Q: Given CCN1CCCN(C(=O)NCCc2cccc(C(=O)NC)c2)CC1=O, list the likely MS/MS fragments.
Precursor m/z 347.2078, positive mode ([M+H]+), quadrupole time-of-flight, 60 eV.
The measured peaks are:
70.066   13 C4H8N+; 72.081   100 C4H10N+; 77.038   4 C6H5+; 84.081   22 C5H10N+; 86.060   6 C4H8NO+; 86.097   5 C5H12N+; 91.055   5 C7H7+; 103.054   16 C8H7+; 105.070   10 C8H9+; 113.108   4 C6H13N2+; 118.065   13 C8H8N+; 131.050   12 C9H7O+; 131.073   5 C9H9N+; 141.103   6 C7H13N2O+; 162.092   6 C10H12NO+; 174.055   13 C10H8NO2+
CCS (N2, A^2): 177.2
